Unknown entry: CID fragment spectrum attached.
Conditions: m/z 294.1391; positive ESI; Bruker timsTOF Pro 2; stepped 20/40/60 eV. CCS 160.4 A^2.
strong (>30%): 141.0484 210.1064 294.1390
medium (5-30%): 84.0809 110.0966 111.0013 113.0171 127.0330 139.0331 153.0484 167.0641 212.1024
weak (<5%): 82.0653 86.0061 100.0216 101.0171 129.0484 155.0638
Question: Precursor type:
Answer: [M+H]+
Question: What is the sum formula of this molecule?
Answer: C13H19N5OS
Question: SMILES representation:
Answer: Cc1nc(C(C)N2CCCN(c3nccs3)CC2)no1
